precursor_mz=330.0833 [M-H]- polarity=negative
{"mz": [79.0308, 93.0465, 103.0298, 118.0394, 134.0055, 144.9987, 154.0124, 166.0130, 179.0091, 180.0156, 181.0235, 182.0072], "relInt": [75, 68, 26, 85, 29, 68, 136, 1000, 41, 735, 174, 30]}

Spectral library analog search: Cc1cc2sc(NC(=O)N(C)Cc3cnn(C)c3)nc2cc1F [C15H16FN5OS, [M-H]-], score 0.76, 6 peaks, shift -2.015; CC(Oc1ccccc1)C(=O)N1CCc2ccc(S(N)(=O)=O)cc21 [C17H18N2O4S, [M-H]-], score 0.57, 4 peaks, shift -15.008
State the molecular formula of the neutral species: C15H14FN5OS
Major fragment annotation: 181.0235 C8H6FN2S-, 180.0156 C8H5FN2S-, 179.0091 C8H4FN2S-, 166.0130 C8H5FNS-, 154.0124 C7H5FNS-, 118.0394 C6H4N3-
Annotated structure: Cc1cc2sc(NC(=O)N(C)Cc3cnccn3)nc2cc1F
Instrument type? Bruker timsTOF Pro 2
Energy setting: 60 eV
CCS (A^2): 179.8
